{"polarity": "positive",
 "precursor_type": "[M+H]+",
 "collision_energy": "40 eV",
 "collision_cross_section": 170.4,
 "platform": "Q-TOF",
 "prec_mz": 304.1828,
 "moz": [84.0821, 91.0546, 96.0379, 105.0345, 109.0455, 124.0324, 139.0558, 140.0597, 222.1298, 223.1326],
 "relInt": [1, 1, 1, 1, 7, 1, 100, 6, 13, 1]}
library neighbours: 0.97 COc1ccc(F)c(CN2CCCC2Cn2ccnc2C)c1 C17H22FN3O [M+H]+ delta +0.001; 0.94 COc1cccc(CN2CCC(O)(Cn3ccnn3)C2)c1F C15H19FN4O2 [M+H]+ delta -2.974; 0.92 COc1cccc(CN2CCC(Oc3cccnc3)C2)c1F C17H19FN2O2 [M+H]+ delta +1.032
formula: C17H22FN3O
precursor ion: C17H23FN3O+
fragments: 222.1298 C13H17FNO+; 139.0558 C8H8FO+; 109.0455 C7H6F+
smiles: COc1cccc(CN2CCCC(n3cc(C)cn3)C2)c1F
